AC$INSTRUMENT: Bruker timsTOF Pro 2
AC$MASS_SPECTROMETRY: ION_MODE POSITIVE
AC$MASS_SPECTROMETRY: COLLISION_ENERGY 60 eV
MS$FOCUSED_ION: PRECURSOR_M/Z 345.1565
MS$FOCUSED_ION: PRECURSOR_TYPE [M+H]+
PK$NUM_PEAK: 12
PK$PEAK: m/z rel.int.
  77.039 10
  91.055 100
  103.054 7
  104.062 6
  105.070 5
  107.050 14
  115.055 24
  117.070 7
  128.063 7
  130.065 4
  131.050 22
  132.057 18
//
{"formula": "C17H20N4O4", "groups": "amide, alcohol, methoxy, benzene ring", "smiles": "COc1ccccc1C1(NC(=O)c2cn(C3COCC3O)nn2)CC1", "name": "1-[(3R,4S)-4-hydroxyoxolan-3-yl]-N-[1-(2-methoxyphenyl)cyclopropyl]-1H-1,2,3-triazole-4-carboxamide"}
